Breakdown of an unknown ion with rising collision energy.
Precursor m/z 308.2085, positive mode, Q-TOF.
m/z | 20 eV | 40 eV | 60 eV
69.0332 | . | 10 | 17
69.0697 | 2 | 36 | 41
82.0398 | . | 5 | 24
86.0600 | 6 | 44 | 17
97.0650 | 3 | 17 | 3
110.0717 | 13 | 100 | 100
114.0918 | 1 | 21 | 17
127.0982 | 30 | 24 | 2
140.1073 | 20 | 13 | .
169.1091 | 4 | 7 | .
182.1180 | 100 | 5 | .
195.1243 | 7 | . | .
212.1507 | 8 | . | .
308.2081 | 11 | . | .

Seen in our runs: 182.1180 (C10H16NO2+) tops the low-energy scan, 110.0717 (C5H8N3+) tops the high-energy scan.
ADDUCT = [M+H]+
FORMULA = C15H25N5O2
SMILES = CCC(NC(=O)CC(C)NC(=O)C1CCCC1)c1nnc[nH]1
